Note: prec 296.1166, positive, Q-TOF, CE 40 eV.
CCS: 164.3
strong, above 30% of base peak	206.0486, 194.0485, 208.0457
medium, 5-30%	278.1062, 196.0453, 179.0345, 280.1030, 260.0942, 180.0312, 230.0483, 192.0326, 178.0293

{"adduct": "[M+H]+", "formula": "C14H18ClN3O2", "groups": "alcohol, aniline nitrogen, pyridine, aryl chloride", "name": "2-{[(6-chloro-1,8-naphthyridin-2-yl)(methyl)amino]methyl}-2-methylpropane-1,3-diol", "smiles": "CN(CC(C)(CO)CO)c1ccc2cc(Cl)cnc2n1"}
